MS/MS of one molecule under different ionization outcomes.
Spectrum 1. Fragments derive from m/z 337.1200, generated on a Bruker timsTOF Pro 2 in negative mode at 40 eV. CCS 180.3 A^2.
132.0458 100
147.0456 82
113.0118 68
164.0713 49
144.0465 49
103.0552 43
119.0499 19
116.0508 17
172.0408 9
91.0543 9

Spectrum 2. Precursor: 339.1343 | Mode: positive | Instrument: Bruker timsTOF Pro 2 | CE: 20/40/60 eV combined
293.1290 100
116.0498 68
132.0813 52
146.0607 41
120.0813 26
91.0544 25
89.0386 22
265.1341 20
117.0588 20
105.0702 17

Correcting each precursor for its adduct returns 338.1273 from 337.1200 as [M-H]-, 338.1270 from 339.1343 as [M+H]+.
{"formula": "C19H18N2O4", "fragments": "from the [M-H]- precursor, 164.0713 C9H10NO2-, 147.0456 C9H7O2-, 144.0465 C9H6NO-, 132.0458 C8H6NO-, 113.0118 C4H3NO3-", "smiles": "N#CCc1ccc(OCC(=O)NC(Cc2ccccc2)C(=O)O)cc1", "name": "2-{2-[4-(cyanomethyl)phenoxy]acetamido}-3-phenylpropanoic acid"}
